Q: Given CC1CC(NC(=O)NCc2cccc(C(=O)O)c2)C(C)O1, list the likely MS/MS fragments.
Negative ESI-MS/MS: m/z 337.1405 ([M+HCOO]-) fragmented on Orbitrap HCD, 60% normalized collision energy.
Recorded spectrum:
41.003[21] | 41.998[1000] | 43.018[21] | 44.998[25] | 70.066[163] | 96.045[35] | 113.072[29] | 149.071[27] | 157.098[65]
